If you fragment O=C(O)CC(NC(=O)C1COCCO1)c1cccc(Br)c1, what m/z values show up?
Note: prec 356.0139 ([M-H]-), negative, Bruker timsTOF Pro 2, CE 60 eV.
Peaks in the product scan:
78.9187 / 0.34 | 86.0238 / 0.33 | 130.0506 / 1.00
CCS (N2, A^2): 178.6
